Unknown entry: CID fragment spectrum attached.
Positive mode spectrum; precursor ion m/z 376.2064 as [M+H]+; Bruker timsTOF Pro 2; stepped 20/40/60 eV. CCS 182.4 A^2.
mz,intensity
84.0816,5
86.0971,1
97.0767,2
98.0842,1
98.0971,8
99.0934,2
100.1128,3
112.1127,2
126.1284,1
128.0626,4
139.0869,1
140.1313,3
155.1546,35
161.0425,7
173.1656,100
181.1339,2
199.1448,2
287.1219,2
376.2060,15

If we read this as [M+H]+, the neutral should be 376.2064 - 1.0073 = 375.1991 Da.
Within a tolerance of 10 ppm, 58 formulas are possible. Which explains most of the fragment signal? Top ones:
C20H29N3O2S +2.9 ppm, 99%
C12H25N9O5 +3.4 ppm, 96%
C13H29F3N5O2P -5.3 ppm, 96%
C17H27F2N3O4 +5.8 ppm, 95%
Formula C20H29N3O2S matches the most product ion signal (+2.9 ppm, 8 rings plus double bonds).
The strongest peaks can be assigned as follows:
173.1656 C9H21N2O+, loss of C11H9NOS
161.0425 C10H9S+, loss of C10H21N3O2
155.1546 C9H19N2+, loss of C11H11NO2S
98.0971 C6H12N+, loss of C14H18N2O2S
84.0816 C5H10N+, loss of C15H20N2O2S
Fragment-to-structure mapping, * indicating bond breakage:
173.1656 *N1CCN(CC(C)(C)O)C(C)C1
161.0425 *CCc1csc2ccccc12
155.1546 *N1CCN(CC(*)(C)C)C(C)C1
Structure: CC1CN(C(=O)NCCc2csc3ccccc23)CCN1CC(C)(C)O (C20H29N3O2S).
